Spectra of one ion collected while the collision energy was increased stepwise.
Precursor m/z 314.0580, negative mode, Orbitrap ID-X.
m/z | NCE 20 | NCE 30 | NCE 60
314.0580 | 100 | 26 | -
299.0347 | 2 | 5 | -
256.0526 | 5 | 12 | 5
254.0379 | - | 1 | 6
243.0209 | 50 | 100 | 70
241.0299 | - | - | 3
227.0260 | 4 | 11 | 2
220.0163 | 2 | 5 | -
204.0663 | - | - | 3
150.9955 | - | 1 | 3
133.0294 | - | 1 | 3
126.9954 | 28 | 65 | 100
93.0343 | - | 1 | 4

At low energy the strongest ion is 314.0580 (C17H13ClNO3-), but at high energy 126.9954 (C6H4ClO-) outgrows it.
1. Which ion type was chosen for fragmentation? [M-H]-
2. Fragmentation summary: 256.0526 C15H11ClNO-, 243.0209 C14H8ClO2-, 227.0260 C14H8ClO-, 126.9954 C6H4ClO-
3. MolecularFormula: C17H14ClNO3
4. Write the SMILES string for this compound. CN1CC(O)=C(c2ccccc2Oc2ccc(Cl)cc2)C1=O
